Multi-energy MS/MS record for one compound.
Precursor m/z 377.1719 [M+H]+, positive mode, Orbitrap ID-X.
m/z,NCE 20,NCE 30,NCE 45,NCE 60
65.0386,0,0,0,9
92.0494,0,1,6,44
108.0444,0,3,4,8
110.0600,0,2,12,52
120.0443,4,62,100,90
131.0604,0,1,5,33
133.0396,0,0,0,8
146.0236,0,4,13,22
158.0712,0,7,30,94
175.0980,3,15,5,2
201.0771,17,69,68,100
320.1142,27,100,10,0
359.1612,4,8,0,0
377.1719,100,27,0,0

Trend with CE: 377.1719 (C20H21N6O2+) dominant early, 201.0771 (C10H9N4O+) dominant late.
1. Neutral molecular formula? C20H20N6O2
2. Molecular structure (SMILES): O=C(NCc1cccnc1-n1ccnc1)Nc1cccc(C(=O)NC2CC2)c1
